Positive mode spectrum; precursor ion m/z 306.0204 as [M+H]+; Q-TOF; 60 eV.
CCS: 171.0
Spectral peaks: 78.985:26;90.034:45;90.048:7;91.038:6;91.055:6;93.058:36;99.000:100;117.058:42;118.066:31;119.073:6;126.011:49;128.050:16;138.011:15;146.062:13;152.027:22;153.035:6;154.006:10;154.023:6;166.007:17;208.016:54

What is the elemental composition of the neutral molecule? C11H12ClNO5S. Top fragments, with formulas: 208.016 C10H7ClNO2+, 126.011 C6H5ClN+, 90.034 C6H4N+. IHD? 6. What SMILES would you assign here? CC(C(=O)Nc1cc(Cl)cc(C(=O)O)c1)S(C)(=O)=O.
